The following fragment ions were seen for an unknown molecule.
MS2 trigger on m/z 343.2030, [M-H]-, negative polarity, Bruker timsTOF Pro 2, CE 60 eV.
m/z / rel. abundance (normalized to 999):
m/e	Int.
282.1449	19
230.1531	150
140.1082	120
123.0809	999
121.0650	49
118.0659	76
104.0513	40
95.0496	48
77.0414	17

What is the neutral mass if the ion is [M-H]-? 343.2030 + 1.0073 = 344.2103 Da.
Elemental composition C20H28N2O3 (+0.8 ppm, RDBE 8), picked from 27 formulas within 10 ppm.
Fragment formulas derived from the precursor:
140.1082 C8H14NO-, loss of C12H13NO2
123.0809 C8H11O-, loss of C12H16N2O2
121.0650 C8H9O-, loss of C12H18N2O2
118.0659 C8H8N-, loss of C12H19NO3
95.0496 C6H7O-, loss of C14H20N2O2
It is 4-{[4-(2-cyclohexylacetyl)piperazin-1-yl]methyl}benzoic acid, C20H28N2O3; SMILES string O=C(O)c1ccc(CN2CCN(C(=O)CC3CCCCC3)CC2)cc1.
